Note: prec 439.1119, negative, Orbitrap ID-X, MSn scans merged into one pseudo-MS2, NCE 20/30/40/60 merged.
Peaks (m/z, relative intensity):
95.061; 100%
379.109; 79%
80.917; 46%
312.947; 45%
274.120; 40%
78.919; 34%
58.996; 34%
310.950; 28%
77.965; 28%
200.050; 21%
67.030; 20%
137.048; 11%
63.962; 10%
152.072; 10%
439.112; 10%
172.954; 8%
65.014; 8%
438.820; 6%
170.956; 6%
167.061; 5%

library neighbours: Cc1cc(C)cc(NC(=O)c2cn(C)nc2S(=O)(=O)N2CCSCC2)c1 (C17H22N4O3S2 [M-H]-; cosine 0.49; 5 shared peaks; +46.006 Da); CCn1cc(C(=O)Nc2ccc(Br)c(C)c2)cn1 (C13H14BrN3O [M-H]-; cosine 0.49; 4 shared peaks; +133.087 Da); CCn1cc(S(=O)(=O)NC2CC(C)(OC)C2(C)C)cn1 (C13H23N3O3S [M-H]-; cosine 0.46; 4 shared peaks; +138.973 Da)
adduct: [M-H]-
candidate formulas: C18H24N4O5S2 (+0.8 ppm), C21H23F3N2OS2 (-2.8 ppm), C14H23F2N6O4PS (-3.5 ppm); 149 CHNOPSFCl formulas within 5 ppm
formula: C18H24N4O5S2
fragments: 379.109 C16H19N4O5S-; 274.120 C14H16N3O3-; 95.061 C5H7N2-
smiles: CCn1cc(C(=O)Nc2cc(OC)cc(OC)c2)c(S(=O)(=O)N2CCSCC2)n1
name: N-(3,5-DIMETHOXYPHENYL)-1-ETHYL-3-(THIOMORPHOLINE-4-SULFONYL)-1H-PYRAZOLE-4-CARBOXAMIDE
